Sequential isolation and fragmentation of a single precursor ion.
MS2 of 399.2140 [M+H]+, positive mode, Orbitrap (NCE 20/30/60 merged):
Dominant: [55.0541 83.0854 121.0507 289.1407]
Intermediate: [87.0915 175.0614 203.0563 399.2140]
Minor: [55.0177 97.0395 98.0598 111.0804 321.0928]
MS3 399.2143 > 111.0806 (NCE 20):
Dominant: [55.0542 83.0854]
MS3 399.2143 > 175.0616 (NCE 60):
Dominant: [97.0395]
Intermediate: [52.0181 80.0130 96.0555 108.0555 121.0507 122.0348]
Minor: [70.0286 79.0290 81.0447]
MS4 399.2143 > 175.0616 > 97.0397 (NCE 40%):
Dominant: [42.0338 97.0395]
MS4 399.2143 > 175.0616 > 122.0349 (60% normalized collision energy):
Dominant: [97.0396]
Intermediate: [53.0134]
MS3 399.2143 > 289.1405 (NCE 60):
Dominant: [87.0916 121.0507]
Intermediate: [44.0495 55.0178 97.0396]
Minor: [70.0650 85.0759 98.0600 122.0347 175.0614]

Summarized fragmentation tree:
C20H27N6O3+ -(C13H16N6O2)-> C7H11O+
C20H27N6O3+ -(C12H20N2O2)-> C8H7N4O+ -(C4H2N2)-> C4H5N2O+
C20H27N6O3+ -(C12H20N2O2)-> C8H7N4O+ -(C3H3N)-> C5H4N3O+
C20H27N6O3+ -(C7H10O)-> C13H17N6O2+
Question: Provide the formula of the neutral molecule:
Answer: C20H26N6O3
Question: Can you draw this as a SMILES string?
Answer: O=C(CCc1nc(-c2ncccn2)no1)N1CCN(C(=O)C2CCCCC2)CC1
